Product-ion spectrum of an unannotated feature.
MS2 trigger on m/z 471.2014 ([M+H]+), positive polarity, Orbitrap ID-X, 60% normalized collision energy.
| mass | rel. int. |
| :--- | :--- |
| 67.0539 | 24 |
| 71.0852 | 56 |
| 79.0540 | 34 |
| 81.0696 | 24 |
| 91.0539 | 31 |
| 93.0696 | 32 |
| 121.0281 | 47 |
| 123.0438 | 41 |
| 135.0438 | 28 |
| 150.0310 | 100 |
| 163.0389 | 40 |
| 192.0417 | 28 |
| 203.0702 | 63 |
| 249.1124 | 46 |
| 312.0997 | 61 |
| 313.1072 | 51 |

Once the [M+H]+ adduct is accounted for, M = 471.2014 - 1.0073 = 470.1941 Da.
Formula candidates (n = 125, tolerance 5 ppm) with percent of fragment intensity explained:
C26H30O8 +0.1 ppm, 100%
C20H23FN10O3 +0.6 ppm, 96%
C19H30N6O6S -1.3 ppm, 93%
Of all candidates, C26H30O8 explains the product ions best (+0.1 ppm, RDBE 12).
Major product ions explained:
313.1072 C18H17O5+, loss of C8H14O3
312.0997 C18H16O5+, loss of C8H15O3
203.0702 C12H11O3+, loss of C14H20O5
150.0310 C8H6O3+, loss of C18H25O5
71.0852 C5H11+, loss of C21H20O8
Pieces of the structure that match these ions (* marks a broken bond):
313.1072 *c1cc(O)cc2c1C(=O)Oc1cc(O)c(*)c(CCCCC)c1O2
312.0997 *c1cc(O)cc2c1C(=O)Oc1cc(O)c(*)c(CCCCC)c1O2
Everything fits Physodic acid, C26H30O8, SMILES c12c(cc(O)c(C(=O)O)c1CCCCC)OC(=O)c1c(CC(=O)CCCCC)cc(O)cc1O2.
Biosynthetic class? Polyketides; Aromatic polyketides
Isolated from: Hypogymnia vittata, Hypogymnia tubulosa, among others
